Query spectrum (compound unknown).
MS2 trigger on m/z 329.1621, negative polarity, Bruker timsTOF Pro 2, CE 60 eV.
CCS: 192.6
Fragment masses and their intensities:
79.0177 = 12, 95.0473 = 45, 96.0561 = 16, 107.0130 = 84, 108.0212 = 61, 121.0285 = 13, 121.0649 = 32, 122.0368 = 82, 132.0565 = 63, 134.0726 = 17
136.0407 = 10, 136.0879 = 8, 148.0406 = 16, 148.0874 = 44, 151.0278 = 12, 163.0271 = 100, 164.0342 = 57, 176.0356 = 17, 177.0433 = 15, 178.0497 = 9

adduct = [M-H]-
precursor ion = C17H21N4O3-
formula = C17H22N4O3
smiles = COc1cc(C(=O)N2CCCCC2c2n[nH]c(C)n2)ccc1OC
